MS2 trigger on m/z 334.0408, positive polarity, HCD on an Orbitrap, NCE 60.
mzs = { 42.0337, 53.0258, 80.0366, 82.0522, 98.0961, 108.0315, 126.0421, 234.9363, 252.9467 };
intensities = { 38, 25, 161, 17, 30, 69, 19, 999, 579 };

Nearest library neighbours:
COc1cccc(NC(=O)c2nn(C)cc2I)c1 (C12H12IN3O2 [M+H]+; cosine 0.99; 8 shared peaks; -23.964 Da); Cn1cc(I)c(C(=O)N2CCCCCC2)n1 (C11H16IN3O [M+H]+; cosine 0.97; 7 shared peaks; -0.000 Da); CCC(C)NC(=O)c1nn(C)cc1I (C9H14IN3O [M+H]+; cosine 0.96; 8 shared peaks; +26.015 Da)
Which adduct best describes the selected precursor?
[M+H]+
Write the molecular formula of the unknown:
C11H16IN3O
Formula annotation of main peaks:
234.9363 C5H4IN2O+, 108.0315 C5H4N2O+, 80.0366 C4H4N2+, 42.0337 C2H4N+
Predicted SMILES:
c1c(I)c(C(=O)N2CCCC(C)C2)nn1C
